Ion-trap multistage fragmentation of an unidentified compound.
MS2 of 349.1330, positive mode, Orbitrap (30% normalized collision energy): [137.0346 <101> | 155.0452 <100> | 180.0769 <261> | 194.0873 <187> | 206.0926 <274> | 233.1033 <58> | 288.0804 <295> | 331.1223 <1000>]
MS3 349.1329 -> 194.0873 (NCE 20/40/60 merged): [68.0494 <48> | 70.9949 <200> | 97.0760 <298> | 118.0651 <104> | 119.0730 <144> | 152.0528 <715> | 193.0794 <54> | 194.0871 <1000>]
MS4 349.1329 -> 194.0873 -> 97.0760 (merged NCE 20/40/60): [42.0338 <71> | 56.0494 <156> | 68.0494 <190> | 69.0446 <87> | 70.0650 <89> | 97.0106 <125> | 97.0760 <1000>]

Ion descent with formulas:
C16H21N4O3S+ -(C6H7N2O3)-> C10H14N2S+ -(C5H5S)-> C5H9N2+
1. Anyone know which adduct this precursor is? [M+H]+
2. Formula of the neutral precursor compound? C16H20N4O3S
3. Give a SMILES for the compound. Cn1nc(C(=O)N2CCN(CC(O)c3cccs3)CC2)ccc1=O
